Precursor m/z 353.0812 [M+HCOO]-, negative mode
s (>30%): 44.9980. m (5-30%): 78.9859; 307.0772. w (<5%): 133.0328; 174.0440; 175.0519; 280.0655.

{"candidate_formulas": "C14H16N2O4S (-0.3 ppm), C12H18F2N2OS2 (+0.4 ppm), C11H20ClF3O2S (+1.7 ppm), C9H19F2O7P (-2.1 ppm), C8H17N6O3PS (+3.1 ppm); 34 CHNOPSFCl formulas within 5 ppm", "formula": "C14H16N2O4S", "neutral_losses": "CH2O2 (formic acid from the adduct) to 307.0772", "smiles": "CS(=O)(=O)C1CCN(C(=O)Cc2noc3ccccc23)C1", "name": "2-(1,2-benzoxazol-3-yl)-1-(3-methanesulfonylpyrrolidin-1-yl)ethan-1-one", "instrument": "Orbitrap ID-X", "collision_energy": "NCE 20"}
